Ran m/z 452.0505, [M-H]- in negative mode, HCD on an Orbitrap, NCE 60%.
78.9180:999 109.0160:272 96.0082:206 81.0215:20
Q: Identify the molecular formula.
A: C23H20BrNO4
Q: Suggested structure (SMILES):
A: CC(C)C(C(=O)O)N1C(=O)C2C3c4ccccc4C(Br)(c4ccccc43)C2C1=O
